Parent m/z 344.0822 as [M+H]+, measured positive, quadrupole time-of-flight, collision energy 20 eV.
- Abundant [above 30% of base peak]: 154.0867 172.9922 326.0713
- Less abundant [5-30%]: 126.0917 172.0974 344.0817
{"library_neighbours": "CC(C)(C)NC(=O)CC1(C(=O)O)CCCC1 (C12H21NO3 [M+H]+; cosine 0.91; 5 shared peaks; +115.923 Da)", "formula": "C16H19Cl2NO3", "precursor_ion": "C16H20Cl2NO3+", "fragments": "326.0713 C16H18Cl2NO2+; 172.9922 C8H7Cl2+; 172.0974 C8H14NO3+; 154.0867 C8H12NO2+; 126.0917 C7H12NO+", "rdbe": "7", "smiles": "CC(c1ccc(Cl)c(Cl)c1)N(C)C(=O)C1CCC(C(=O)O)C1"}
